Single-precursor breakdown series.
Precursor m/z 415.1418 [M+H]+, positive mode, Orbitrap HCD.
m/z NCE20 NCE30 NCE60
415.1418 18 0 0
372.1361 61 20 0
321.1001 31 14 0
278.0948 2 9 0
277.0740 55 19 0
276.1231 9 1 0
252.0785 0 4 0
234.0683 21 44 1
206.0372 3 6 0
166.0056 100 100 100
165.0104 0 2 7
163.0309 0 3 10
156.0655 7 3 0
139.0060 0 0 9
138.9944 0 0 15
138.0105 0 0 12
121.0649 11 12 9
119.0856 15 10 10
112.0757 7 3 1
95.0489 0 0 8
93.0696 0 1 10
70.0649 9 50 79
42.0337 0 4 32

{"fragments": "372.1361 C21H23ClNO3+; 321.1001 C16H18ClN2O3+; 277.0740 C14H14ClN2O2+; 234.0683 C13H13ClNO+; 166.0056 C8H5ClNO+; 163.0309 C10H8Cl+; 138.0105 C7H5ClN+; 121.0649 C8H9O+", "formula": "C22H23ClN2O4", "smiles": "CCN1C(=O)NC(c2ccc(Cl)cc2)C(C(=O)OCCOc2ccccc2)=C1C"}
